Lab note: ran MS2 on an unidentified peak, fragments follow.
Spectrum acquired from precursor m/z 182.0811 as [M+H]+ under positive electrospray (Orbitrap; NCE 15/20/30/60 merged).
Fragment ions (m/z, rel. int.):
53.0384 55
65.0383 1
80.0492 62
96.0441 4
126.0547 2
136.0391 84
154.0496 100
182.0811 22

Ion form [M+H]+; neutral M computed as 182.0811 - 1.0073 = 181.0738.
The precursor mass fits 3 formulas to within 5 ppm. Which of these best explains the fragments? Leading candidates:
C9H11NO3 -0.4 ppm, 100%
C7H13F2NS +0.8 ppm, 50%
C4H12ClN5O +4.3 ppm, 0%
The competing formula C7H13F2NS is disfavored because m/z 136.0391, explained by C9H11NO3 as C7H6NO2+, is not a subformula ion of it.
Preferred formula C9H11NO3 -- -0.4 ppm, RDBE 5, strongest fragment support.
With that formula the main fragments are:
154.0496 C7H8NO3+, loss of ethylene (C2H4)
136.0391 C7H6NO2+, loss of ethanol (C2H6O)
96.0441 C5H6NO+, loss of C4H6O2
80.0492 C5H6N+, loss of C4H6O3
Substructures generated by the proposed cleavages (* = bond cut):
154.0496 *Oc1nccc(C)c1C(=O)O
136.0391 *c1nccc(C)c1C(=O)O
Solution: 2-ethoxy-4-methylpyridine-3-carboxylic acid (C9H11NO3), SMILES CCOc1nccc(C)c1C(=O)O.
